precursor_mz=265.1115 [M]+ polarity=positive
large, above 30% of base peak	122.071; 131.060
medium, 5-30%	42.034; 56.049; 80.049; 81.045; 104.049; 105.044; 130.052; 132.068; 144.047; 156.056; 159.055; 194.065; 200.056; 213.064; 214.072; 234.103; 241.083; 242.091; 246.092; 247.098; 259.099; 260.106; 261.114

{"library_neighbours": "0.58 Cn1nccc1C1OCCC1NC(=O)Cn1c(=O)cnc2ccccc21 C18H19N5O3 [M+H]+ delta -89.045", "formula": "C12H17N4OS+", "instrument": "Orbitrap ID-X", "collision_energy": "NCE 60"}
